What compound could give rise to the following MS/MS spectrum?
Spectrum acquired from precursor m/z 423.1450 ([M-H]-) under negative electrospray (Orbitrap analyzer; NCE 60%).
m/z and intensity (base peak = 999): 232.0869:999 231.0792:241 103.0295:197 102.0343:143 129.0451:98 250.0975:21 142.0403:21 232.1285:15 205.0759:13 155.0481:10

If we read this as [M-H]-, the neutral should be 423.1450 + 1.0073 = 424.1523 Da.
Candidates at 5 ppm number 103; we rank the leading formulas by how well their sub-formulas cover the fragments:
C20H20F4N4O2 +0.1 ppm, 99%
C19H21N8O2P -0.5 ppm, 99%
C25H20N4O3 -3.0 ppm, 99%
Tied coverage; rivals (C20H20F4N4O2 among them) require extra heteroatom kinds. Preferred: C25H20N4O3, -3.0 ppm, RDBE 18.
Explaining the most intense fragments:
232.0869 C15H10N3-, loss of C10H9NO3
102.0343 C7H4N-, loss of C18H15N3O3
It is ETHYL 3-[2-PHENYL-4-(PYRIDIN-4-YL)PYRIMIDINE-5-AMIDO]BENZOATE, C25H20N4O3; SMILES string CCOC(=O)c1cccc(NC(=O)c2cnc(-c3ccccc3)nc2-c2ccncc2)c1.
Closely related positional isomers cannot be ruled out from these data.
